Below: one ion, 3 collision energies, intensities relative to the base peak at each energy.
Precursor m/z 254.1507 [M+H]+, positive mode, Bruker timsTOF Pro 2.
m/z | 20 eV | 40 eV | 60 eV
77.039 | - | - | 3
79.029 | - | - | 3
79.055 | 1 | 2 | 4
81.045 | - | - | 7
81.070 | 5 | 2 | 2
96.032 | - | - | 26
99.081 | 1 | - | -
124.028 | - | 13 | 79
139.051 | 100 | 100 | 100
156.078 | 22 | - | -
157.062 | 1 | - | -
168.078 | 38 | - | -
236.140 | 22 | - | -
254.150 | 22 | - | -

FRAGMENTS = 236.140 C12H18N3O2+, 168.078 C7H10N3O2+, 156.078 C6H10N3O2+, 139.051 C6H7N2O2+, 124.028 C5H4N2O2+, 96.032 C4H4N2O+
FORMULA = C12H19N3O3
SMILES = COc1cc(C(=O)N2CCC(O)C2(C)C)nn1C
